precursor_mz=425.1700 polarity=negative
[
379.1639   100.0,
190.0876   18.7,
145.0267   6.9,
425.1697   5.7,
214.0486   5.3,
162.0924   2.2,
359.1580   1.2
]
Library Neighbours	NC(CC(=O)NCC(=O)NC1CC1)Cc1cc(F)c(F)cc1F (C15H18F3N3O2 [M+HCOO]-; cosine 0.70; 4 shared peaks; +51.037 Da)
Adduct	[M+HCOO]-
Candidate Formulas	C20H23F3N2O2 (+1.7 ppm), C14H28ClF3N2O4 (+7.4 ppm), C18H22F6N2 (+8.1 ppm); 86 CHNOPSFCl formulas within 10 ppm
Formula	C20H23F3N2O2
Precursor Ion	C21H24F3N2O4-
Fragments	379.1639 C20H22F3N2O2-; 190.0876 C11H12NO2-; 145.0267 C7H4F3-
Neutral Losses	CH2O2 (formic acid from the adduct) to 379.1639
Smiles	CC(NC(=O)NCC(O)CCc1ccccc1)c1ccc(C(F)(F)F)cc1
Instrument	Bruker timsTOF Pro 2
Collision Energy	20/40/60 eV combined
Ccs	200.3
